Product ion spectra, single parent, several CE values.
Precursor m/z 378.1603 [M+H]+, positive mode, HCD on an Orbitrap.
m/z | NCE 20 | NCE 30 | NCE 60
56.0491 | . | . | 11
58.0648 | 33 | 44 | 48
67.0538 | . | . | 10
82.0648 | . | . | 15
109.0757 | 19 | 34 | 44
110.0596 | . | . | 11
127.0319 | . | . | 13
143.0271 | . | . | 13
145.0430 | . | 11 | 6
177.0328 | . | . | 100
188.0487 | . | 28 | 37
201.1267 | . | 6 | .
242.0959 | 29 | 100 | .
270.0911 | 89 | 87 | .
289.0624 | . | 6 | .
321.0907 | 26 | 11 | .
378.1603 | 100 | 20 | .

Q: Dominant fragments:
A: 321.0907 C13H15N5O3S+; 270.0911 C11H16N3O3S+; 242.0959 C10H16N3O2S+; 188.0487 C6H10N3O2S+; 145.0430 C5H9N2OS+; 143.0271 C5H7N2OS+; 110.0596 C6H8NO+; 109.0757 C6H9N2+
Q: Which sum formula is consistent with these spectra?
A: C17H23N5O3S
Q: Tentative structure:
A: CCn1cnc(S(=O)(=O)N2CCC(C(=O)Nc3ncccc3C)CC2)c1
